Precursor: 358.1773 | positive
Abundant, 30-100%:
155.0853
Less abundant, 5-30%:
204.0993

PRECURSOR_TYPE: [M+H]+. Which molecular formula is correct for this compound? C22H22F3N. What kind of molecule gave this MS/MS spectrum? Benzenoids / Naphthalenes. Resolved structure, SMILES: CC(NCCCc1cccc(C(F)(F)F)c1)c1cccc2ccccc12. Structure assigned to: Cinacalcet. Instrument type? Orbitrap ID-X. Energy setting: 15% (normalized).
